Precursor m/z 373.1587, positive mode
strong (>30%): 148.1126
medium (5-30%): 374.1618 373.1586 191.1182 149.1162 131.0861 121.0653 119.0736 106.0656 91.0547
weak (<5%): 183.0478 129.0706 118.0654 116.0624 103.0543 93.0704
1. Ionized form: [M+H]+
2. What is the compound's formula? C20H24N2O3S
3. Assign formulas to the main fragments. 191.1182 C11H15N2O+; 148.1126 C10H14N+; 131.0861 C10H11+; 119.0736 C8H9N+; 91.0547 C7H7+
4. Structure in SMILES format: CC(NC(=O)NCC1(c2ccccc2)CC1)c1ccc(S(C)(=O)=O)cc1
5. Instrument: Bruker timsTOF Pro 2
6. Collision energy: 20/40/60 eV combined
7. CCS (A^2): 192.9
